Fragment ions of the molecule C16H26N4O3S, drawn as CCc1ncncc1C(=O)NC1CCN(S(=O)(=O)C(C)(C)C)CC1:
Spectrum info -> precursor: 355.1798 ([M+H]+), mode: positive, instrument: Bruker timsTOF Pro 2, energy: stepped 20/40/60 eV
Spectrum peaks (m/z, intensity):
big peaks (over 30%)	355.1806 [C16H27N4O3S+] 235.1560 [C12H19N4O+] 135.0560 [C7H7N2O+]
mid-size peaks (5 to 30%)	84.0818 [C5H10N+] 112.0221 82.0663 [C5H8N+] 281.1073 [C12H17N4O2S+] 154.0983 80.0504 [C5H6N+] 130.0330 [C5H8NOS+] 107.0610 [C6H7N2+] 108.0450 [C6H6NO+]
small peaks (up to 5%)	101.1080 [C5H13N2+] 152.0826 [C7H10N3O+] 137.0715 [C7H9N2O+] 221.1330 [C9H21N2O2S+]
CCS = 181.9
